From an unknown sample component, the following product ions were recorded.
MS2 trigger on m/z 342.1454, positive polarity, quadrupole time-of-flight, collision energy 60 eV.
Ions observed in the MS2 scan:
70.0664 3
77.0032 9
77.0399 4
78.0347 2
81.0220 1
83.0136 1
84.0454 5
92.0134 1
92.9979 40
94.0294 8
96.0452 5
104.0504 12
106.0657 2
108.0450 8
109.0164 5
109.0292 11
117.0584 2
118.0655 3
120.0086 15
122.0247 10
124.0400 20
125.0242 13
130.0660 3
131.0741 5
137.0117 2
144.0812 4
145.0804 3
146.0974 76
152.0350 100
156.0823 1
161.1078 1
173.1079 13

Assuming [M+H]+, what neutral mass results? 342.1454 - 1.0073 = 341.1381 Da.
Even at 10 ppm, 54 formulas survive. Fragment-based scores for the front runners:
C18H19N3O4 +1.7 ppm, 94%
C15H20FN3O5 -1.7 ppm, 95%
C13H20ClN7O2 +4.2 ppm, 96%
C12H20N7O3P +4.7 ppm, 96%
Tied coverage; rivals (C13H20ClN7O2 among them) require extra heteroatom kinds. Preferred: C18H19N3O4, +1.7 ppm, RDBE 11.
Main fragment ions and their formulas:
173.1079 C11H13N2+, loss of C7H7NO4
152.0350 C7H6NO3+, loss of C11H14N2O
146.0974 C10H12N+, loss of C8H8N2O4
124.0400 C6H6NO2+, loss of C12H14N2O2
122.0247 C6H4NO2+, loss of C12H16N2O2
120.0086 C6H2NO2+, loss of C12H18N2O2
109.0292 C6H5O2+, loss of C12H15N3O2
104.0504 C7H6N+, loss of C11H14N2O4
92.9979 C5HO2+, loss of C13H19N3O2
Structural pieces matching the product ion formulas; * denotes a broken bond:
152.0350 *C(=O)c1c[nH]c(=O)cc1OC
124.0400 *c1c[nH]c(=O)cc1OC
122.0247 *c1c[nH]c(=O)cc1OC
120.0086 *C(=O)c1c[nH]c(=O)cc1*
Annotation: COc1cc(=O)[nH]cc1C(=O)NC1CCCN(c2ccccc2)C1=O, C18H19N3O4
A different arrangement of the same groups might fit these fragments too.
